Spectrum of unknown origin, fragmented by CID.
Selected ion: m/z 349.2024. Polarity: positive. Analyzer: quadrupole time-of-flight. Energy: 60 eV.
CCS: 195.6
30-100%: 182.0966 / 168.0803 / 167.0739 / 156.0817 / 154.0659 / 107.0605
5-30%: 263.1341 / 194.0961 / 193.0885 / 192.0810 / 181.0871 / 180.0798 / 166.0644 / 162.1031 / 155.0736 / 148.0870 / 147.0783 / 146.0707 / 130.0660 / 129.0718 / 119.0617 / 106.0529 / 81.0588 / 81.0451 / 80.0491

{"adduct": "[M+H]+", "formula": "C21H24N4O", "smiles": "COCc1nc(C)cc(N2CCC(c3ccnc4ccccc34)CC2)n1"}
